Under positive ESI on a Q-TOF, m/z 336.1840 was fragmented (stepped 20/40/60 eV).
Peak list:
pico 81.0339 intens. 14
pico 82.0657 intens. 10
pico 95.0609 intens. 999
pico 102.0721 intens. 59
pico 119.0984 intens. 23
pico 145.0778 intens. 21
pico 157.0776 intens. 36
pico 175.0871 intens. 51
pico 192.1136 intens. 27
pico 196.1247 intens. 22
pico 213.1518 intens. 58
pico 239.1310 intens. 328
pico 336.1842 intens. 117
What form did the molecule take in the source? [M+H]+. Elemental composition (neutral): C16H22FN5O2. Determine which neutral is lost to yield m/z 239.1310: C5H7NO. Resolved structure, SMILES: FC1CC(CNC(=O)NCc2ccoc2)N(Cc2ccnn2C)C1.
